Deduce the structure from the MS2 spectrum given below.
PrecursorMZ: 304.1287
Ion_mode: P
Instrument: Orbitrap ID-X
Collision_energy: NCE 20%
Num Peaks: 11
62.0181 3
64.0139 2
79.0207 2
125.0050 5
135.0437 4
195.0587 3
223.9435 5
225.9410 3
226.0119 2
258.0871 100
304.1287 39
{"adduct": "[M+H]+", "formula": "C15H17N3O4", "rdbe": "9", "smiles": "CCOCCn1cnc2c(oc3nc(OC)cc(C)c32)c1=O"}
